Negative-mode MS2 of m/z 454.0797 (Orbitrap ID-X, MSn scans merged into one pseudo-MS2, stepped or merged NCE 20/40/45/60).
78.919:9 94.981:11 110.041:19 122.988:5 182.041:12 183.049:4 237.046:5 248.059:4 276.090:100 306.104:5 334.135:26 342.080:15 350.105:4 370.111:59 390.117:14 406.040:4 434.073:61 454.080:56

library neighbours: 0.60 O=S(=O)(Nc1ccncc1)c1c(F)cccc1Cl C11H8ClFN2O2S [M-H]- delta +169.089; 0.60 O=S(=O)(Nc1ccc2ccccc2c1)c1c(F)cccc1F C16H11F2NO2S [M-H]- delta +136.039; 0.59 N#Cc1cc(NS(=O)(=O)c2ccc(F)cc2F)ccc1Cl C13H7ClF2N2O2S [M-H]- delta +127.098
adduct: [M-H]-
formula: C20H20ClF2N3O3S
fragments: 434.073 C20H18ClFN3O3S-; 406.040 C18H14ClFN3O3S-; 110.041 C6H5FN-
smiles: O=C(c1cc(S(=O)(=O)Nc2ccccc2F)c(F)cc1Cl)N1CCN2CCCC2C1
